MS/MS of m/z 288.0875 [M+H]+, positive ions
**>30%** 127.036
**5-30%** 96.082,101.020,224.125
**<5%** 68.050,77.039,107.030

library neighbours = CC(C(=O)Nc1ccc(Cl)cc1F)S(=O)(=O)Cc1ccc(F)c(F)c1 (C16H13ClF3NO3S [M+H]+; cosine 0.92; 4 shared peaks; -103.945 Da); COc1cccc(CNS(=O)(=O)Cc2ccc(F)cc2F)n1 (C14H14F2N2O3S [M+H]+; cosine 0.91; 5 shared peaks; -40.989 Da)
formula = C13H15F2NO2S
precursor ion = C13H16F2NO2S+
fragments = 127.036 C7H5F2+; 107.030 C7H4F+; 96.082 C6H10N+
smiles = O=S(=O)(Cc1c(F)cccc1F)N1CC2CCC1C2
instrument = Bruker timsTOF Pro 2
collision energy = stepped 20/40/60 eV
